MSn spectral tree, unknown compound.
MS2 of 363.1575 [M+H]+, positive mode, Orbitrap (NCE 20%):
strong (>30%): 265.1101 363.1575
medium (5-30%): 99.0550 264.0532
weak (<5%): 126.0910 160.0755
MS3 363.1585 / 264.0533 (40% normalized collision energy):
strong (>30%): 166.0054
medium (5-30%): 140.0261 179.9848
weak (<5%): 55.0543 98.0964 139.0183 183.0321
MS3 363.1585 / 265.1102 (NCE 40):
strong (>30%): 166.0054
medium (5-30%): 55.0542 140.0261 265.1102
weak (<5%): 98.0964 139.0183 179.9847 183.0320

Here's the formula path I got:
C18H24ClN4O2+, minus C6H13N gives C12H11ClN3O2+
C18H24ClN4O2+, minus C4H6N2O gives C14H18ClN2O+
Write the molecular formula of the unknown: C18H23ClN4O2. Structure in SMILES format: o1c(CC)nnc1CNc1ccc(C(=O)N2CCCCC2C)c(Cl)c1. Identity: 3-chloro-N-[(5-ethyl-1,3,4-oxadiazol-2-yl)methyl]-4-(2-methylpiperidine-1-carbonyl)aniline.
